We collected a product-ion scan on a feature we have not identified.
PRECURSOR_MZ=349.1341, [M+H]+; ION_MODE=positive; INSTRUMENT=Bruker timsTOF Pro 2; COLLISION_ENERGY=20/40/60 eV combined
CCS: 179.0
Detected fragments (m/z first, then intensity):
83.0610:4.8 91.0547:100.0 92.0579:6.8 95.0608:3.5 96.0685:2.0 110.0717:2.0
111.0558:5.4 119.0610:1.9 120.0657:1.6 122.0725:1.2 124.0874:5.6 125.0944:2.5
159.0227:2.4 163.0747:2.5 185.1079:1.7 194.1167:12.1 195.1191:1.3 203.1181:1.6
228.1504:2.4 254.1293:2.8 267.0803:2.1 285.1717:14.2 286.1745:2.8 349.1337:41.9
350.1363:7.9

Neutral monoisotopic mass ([M+H]+): 349.1341 - 1.0073 = 348.1268 Da
With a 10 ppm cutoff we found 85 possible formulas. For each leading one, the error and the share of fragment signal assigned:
C13H21FN4O4S +0.2 ppm, 92%
C14H25N2O4PS -1.3 ppm, 92%
C16H20N4O3S +3.5 ppm, 93%
Fragment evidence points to C16H20N4O3S; deviation +3.5 ppm, 9 rings plus double bonds.
Which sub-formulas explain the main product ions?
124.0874 C6H10N3+, loss of C10H11NO3S
111.0558 C5H7N2O+, loss of C11H14N2O2S
95.0608 C5H7N2+, loss of C11H14N2O3S
91.0547 C7H7+, loss of C9H14N4O3S; benzyl/tropylium
83.0610 C4H7N2+, loss of C12H14N2O3S
Putative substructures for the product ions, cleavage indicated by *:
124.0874 *C(c1ccnn1C)N(*)C
111.0558 *NC1CC(=O)N(C)C1*
95.0608 *C(*)c1ccnn1C
91.0547 *Cc1ccccc1
Result: N-[(2R,3R)-1-methyl-2-(1-methyl-1H-pyrazol-5-yl)-5-oxopyrrolidin-3-yl]-1-phenylmethanesulfonamide | C16H20N4O3S | CN1C(=O)CC(NS(=O)(=O)Cc2ccccc2)C1c1ccnn1C
